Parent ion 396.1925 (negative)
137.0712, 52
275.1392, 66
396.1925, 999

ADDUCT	[M-H]-
NEUTRAL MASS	397.2002
FORMULA	C22H27N3O4
FRAGMENTS	275.1392 C15H19N2O3-; 137.0712 C7H9N2O-
SMILES	Cc1cc(C)c(C(=O)N2CCC(CC(=O)NCc3ccc4c(c3)OCO4)CC2)[nH]1
NAME	N-[(2H-1,3-BENZODIOXOL-5-YL)METHYL]-2-[1-(3,5-DIMETHYL-1H-PYRROLE-2-CARBONYL)PIPERIDIN-4-YL]ACETAMIDE
INSTRUMENT	Orbitrap ID-X
COLLISION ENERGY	20% (normalized)
